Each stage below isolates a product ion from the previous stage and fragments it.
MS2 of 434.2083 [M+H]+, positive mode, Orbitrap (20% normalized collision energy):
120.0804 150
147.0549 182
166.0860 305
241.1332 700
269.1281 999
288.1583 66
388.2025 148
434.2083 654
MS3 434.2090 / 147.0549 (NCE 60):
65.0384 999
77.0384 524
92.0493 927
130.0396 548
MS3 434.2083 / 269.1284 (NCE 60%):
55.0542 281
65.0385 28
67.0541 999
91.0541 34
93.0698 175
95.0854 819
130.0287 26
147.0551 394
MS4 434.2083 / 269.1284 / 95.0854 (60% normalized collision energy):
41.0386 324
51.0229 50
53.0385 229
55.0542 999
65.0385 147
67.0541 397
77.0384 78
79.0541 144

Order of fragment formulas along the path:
C25H28N3O4+, minus C17H21NO3 gives C8H7N2O+
C25H28N3O4+, minus C9H11NO2 gives C16H17N2O2+, minus C9H6N2O2 gives C7H11+
formula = C25H27N3O4
smiles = c1(=O)c2ccccc2ncn1CC1CCC(C(=O)NC(Cc2ccccc2)C(=O)O)CC1
